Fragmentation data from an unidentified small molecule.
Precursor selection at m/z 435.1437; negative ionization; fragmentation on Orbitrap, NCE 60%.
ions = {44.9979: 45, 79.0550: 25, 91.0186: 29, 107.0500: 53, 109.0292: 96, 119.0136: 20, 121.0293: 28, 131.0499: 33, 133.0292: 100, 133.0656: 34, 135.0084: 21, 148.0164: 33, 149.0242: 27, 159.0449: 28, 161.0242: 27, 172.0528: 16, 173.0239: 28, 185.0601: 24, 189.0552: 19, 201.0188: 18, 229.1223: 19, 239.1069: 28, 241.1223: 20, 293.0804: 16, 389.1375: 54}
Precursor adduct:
[M-H]-
Proposed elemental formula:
C25H24O7
Name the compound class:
Phenylpropanoids and polyketides > Isoflavonoids > Isoflavans
Classify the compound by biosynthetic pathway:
Shikimates and Phenylpropanoids / Isoflavonoids / Coumaronochromones
Candidate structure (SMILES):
CC(C)=CCc1c2c(c(O)c3c1OC1Oc4cc(O)ccc4C1(O)C3=O)C=CC(C)(C)O2
What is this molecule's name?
Erysenegalensein J
Documented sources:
Erythrina senegalensis
